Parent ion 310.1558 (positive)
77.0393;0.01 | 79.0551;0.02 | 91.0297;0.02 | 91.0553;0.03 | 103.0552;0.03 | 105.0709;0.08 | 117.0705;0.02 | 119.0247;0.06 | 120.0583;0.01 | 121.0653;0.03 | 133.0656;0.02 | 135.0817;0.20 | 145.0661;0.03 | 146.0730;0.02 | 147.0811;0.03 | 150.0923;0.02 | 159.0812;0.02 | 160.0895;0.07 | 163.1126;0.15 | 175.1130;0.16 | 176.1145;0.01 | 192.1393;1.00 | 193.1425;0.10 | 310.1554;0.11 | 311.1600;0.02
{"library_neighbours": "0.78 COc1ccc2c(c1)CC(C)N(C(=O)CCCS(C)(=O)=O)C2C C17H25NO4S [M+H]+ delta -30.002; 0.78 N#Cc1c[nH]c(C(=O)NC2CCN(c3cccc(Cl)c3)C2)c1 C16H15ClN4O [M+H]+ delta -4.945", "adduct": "[M+H]+", "neutral_mass": "309.1477", "formula": "C18H19N3O2", "fragments": "192.1393 C12H18NO+, 175.1130 C12H15O+, 163.1126 C11H15O+, 160.0895 C9H10N3+, 135.0817 C9H11O+, 119.0247 C6H3N2O+, 105.0709 C8H9+, 91.0553 C7H7+", "smiles": "COc1ccc2c(c1)C(C)CN(C(=O)c1cc(C#N)c[nH]1)CC2", "instrument": "Bruker timsTOF Pro 2", "collision_energy": "20/40/60 eV combined", "ccs": "174.8"}
